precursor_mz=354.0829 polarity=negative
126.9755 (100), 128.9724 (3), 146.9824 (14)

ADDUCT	[M-H]-
CANDIDATE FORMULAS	C16H16ClF2N3O2 (+0.7 ppm), C9H18FN7O3S2 (+1.5 ppm), C22H11F2N3 (-5.4 ppm), C14H15ClF5N3 (+7.6 ppm); 101 CHNOPSFCl formulas within 10 ppm
FORMULA	C16H16ClF2N3O2
SMILES	Cc1nnc(CC2CCC(NC(=O)c3cc(F)c(Cl)cc3F)C2)o1
INSTRUMENT	Bruker timsTOF Pro 2
COLLISION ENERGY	60 eV
CCS	182.2
